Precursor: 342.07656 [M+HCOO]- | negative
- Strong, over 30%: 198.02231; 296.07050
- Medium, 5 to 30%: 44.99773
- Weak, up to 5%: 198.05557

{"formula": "C12H15N3O4S", "groups": "amide, lactam, sulfonamide, benzene ring, piperazine", "smiles": "CNC(=O)c1cccc(S(=O)(=O)N2CCNC(=O)C2)c1", "instrument": "Orbitrap ID-X", "collision_energy": "NCE 20"}
